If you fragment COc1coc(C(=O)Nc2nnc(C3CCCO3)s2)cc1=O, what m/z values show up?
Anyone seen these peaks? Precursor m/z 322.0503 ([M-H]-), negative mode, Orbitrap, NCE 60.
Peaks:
41.9981[2] "CNO-"
57.9751[5]
82.0054[20]
106.0167[14]
110.0004[41]
122.0115[3]
125.0238[27] "C6H5O3-"
150.0064[15]
178.0013[61]
193.0246[100]
